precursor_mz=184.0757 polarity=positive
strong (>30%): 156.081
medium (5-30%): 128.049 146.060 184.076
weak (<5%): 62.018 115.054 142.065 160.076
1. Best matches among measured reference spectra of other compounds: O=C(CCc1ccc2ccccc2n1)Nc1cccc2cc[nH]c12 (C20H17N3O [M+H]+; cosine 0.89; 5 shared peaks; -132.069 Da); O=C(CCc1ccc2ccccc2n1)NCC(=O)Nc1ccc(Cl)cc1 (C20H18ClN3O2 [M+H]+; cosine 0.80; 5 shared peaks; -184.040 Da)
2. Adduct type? [M+H-H2O]+
3. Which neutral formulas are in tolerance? C12H11NO2 (0.0 ppm), C4H13ClFN5O (-1.4 ppm), C7H12ClN5 (+4.3 ppm); 5 CHNOPSFCl formulas within 5 ppm
4. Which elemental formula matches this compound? C12H11NO2
5. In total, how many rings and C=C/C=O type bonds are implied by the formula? 8
6. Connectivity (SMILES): O=C(O)CCc1ccc2ccccc2n1
7. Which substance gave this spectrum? 2-quinolinepropanoic acid
8. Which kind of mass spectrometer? Orbitrap ID-X
9. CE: NCE 45
